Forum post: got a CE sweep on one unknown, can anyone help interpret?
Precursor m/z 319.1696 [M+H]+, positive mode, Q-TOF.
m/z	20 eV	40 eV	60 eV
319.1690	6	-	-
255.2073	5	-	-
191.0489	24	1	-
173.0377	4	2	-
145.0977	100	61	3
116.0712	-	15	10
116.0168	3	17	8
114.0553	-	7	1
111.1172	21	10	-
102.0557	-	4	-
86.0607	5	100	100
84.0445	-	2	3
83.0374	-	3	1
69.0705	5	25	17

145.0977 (C6H13N2O2+) dominates at low energy and 86.0607 (C4H8NO+) at high energy.
- Peak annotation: 145.0977 C6H13N2O2+, 116.0712 C5H10NO2+, 116.0168 C4H6NOS+, 111.1172 C8H15+, 86.0607 C4H8NO+, 69.0705 C5H9+
- Molecular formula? C14H26N2O4S
- Inferred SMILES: CNC(=O)C1CN(S(=O)(=O)C2CC(C)CC(C)C2)CCO1
